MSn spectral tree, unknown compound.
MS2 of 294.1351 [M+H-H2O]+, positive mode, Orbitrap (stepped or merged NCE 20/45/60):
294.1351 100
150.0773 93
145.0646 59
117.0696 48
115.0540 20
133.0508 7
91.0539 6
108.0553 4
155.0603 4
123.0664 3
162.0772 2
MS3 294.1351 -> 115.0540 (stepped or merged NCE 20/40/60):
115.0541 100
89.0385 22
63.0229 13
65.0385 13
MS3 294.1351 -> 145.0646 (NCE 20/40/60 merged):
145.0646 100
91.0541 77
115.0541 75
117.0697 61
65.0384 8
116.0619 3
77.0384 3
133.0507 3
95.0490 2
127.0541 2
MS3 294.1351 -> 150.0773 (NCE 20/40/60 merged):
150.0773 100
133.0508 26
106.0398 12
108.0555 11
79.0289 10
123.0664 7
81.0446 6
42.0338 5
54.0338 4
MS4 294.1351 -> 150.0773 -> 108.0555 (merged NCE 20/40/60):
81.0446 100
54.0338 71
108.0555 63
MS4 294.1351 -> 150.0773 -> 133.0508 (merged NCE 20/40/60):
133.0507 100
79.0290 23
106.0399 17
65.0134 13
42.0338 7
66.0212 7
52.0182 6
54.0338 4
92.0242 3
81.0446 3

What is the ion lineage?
C16H16N5O+ -(C7H9N5O)-> C9H7+
C16H16N5O+ -(C6H7N5)-> C10H9O+
C16H16N5O+ -(C10H8O)-> C6H8N5+ -(CH2N2)-> C5H6N3+
C16H16N5O+ -(C10H8O)-> C6H8N5+ -(H3N)-> C6H5N4+
{"formula": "C16H17N5O2", "smiles": "Cn1cnc2c(NCC3(O)CCOc4ccccc43)ncnc21"}
